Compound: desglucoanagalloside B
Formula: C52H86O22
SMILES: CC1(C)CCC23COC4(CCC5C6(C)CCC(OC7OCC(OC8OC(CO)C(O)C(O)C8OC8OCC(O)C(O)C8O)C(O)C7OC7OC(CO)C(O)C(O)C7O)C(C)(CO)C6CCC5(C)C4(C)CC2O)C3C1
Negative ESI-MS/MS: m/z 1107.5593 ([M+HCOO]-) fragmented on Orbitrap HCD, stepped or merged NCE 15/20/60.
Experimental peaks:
mz,intensity
71.013,100
101.024,66
85.029,61
113.024,47
89.024,33
59.013,29
73.029,23
131.035,20
